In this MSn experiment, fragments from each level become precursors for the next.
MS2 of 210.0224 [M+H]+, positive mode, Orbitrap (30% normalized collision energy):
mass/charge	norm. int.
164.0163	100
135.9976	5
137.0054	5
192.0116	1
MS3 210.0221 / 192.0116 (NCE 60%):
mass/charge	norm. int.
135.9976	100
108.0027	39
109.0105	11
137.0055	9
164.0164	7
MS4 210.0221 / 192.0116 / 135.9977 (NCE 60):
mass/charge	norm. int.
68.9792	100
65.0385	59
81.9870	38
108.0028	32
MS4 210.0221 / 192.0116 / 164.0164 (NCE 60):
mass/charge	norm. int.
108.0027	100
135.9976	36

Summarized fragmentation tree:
C9H8NO3S+, minus H2O gives C9H6NO2S+, minus CO gives C8H6NOS+
Elemental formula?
C9H7NO3S
Output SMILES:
O=C(O)Cn1sc2ccccc2c1=O
